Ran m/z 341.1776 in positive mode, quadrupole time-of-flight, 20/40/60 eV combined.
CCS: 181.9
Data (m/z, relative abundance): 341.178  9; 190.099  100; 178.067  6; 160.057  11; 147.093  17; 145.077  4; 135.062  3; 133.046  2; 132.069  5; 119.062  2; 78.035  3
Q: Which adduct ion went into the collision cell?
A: [M+H]+
Q: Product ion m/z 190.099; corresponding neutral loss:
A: C9H10FN
Q: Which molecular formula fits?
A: C19H21FN4O
Q: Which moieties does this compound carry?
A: urea; benzene ring; pyridine; pyrrolidine; aryl fluoride
Q: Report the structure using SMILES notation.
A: O=C(NC1CCN(c2ccccn2)C1)N1CCc2ccc(F)cc2C1
